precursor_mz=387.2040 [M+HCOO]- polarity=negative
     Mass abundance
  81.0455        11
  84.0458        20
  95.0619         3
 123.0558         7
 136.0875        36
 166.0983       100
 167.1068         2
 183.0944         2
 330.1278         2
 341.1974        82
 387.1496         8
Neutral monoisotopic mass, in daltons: 342.2056. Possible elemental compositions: C19H26N4O2 (+0.6 ppm), C16H30ClF3N2 (+2.4 ppm), C15H22N10 (+8.5 ppm); 33 CHNOPSFCl formulas within 10 ppm. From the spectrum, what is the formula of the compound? C19H26N4O2. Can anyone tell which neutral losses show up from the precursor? CH2O2 (formic acid from the adduct) to 341.1974. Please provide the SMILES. Cc1cc(C)c(CNC(=O)N2CCOC(c3ccnn3C)C2)c(C)c1. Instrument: Bruker timsTOF Pro 2. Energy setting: 20/40/60 eV combined. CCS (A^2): 198.7.
